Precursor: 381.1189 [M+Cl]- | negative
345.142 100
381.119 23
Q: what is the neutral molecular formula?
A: C19H20F2N2O2
Q: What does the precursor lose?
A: ClH (hydrogen chloride) to 345.142
Q: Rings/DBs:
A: 10
Q: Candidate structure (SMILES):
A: CC(C)(CNC(=O)c1cccc(F)c1)CNC(=O)c1cccc(F)c1
Q: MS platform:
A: Orbitrap ID-X
Q: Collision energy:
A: NCE 20%
